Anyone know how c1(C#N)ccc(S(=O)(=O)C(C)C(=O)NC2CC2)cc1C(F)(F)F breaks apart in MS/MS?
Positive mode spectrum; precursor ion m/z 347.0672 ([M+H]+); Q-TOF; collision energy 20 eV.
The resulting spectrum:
ABUNDANT (above 30% of base peak) | 113.084 [C6H11NO+] 217.989 [C8H3F3NOS+] 233.984 [C8H3F3NO2S+] 290.010 [C11H7F3NO3S+] 347.068 [C14H14F3N2O3S+]
LESS ABUNDANT (5-30%) | 84.046 [C4H6NO+] 95.073 [C6H9N+] 98.061 [C5H8NO+] 170.022 [C8H3F3N+] 198.022 198.054 308.020 329.058 [C14H12F3N2O2S+]
LOW ABUNDANCE (below 5%) | 85.088 [C5H11N+] 94.066 112.076 [C6H10NO+]
CCS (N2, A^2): 176.5
